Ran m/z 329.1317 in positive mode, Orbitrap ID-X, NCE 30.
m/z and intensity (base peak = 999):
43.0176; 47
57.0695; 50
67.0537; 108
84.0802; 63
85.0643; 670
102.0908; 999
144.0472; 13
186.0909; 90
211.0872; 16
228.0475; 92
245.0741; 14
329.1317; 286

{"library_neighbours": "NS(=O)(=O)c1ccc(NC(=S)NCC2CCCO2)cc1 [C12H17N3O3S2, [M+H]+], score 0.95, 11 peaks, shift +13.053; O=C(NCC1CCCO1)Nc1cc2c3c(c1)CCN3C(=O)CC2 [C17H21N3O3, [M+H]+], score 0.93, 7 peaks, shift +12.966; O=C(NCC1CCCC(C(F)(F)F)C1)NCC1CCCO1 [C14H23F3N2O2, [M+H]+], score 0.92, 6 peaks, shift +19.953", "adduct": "[M+H]+", "formula": "C18H20N2O2S", "smiles": "S=C(NCC1CCCO1)Nc1ccc(Oc2ccccc2)cc1"}
